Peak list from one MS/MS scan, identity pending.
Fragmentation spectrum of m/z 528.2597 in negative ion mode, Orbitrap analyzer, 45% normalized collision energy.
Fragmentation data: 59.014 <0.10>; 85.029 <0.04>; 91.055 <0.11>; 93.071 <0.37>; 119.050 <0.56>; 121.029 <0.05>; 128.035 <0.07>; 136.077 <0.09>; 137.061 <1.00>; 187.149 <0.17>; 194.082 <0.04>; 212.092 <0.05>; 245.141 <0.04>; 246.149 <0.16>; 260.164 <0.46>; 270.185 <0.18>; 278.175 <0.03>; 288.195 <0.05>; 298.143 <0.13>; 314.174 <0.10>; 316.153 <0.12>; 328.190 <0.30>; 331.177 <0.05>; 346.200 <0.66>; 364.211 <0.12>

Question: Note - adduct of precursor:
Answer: [M-H]-
Question: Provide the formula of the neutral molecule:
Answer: C29H39NO8
Question: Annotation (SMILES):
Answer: CC=CC=CC=CC(=O)OC1C(OC)C2=C(C(=O)N(C(CCC(=O)O)C(=O)O)C2)C2(C)CCCC(C)(C)C12
